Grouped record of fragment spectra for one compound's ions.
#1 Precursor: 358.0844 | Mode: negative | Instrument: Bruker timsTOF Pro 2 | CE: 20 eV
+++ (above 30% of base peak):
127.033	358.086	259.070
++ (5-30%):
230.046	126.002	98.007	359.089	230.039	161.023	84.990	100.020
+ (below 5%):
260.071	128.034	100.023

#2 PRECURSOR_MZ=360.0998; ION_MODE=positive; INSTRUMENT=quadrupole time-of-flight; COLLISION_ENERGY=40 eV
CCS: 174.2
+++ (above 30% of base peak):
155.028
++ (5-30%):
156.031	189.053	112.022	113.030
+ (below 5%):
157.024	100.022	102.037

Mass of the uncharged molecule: 359.0917 from 358.0844 as [M-H]-; 359.0925 from 360.0998 as [M+H]+.
Q: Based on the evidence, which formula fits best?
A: C15H16F3N3O2S
Q: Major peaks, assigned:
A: from the [M-H]- precursor, 259.070 C11H10F3N2O2-, 161.023 C7H4F3O-, 127.033 C5H7N2S-, 126.002 C5H4NOS-, 98.007 C4H4NS-
Q: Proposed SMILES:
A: Cc1ncsc1CNC(=O)NC(C)c1ccc(OC(F)(F)F)cc1
Q: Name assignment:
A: 3-[(4-methyl-1,3-thiazol-5-yl)methyl]-1-[(1S)-1-[4-(trifluoromethoxy)phenyl]ethyl]urea
